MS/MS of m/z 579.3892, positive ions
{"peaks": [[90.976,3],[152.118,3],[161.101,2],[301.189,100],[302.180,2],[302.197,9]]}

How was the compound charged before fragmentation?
[2M+Na]+
Formula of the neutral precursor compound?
C16H26N2O2
Which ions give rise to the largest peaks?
301.189 C16H26N2NaO2+
Elucidated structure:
O=C(CC(C1CCC1)C1CCC1)NC1CN(C(C)=O)C1
Instrument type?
Bruker timsTOF Pro 2
Collision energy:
60 eV
Collision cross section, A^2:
236.2
